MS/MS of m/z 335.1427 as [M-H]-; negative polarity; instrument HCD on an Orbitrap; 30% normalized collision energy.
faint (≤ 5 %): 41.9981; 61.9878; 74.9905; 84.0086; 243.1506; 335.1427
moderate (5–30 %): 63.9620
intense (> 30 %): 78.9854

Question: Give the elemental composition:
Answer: C17H24N2O3S
Question: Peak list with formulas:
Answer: 78.9854 CH3O2S-, 63.9620 O2S-
Question: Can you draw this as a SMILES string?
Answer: O=C(NC1CCS(=O)(=O)C1)N1CCC(Cc2ccccc2)CC1
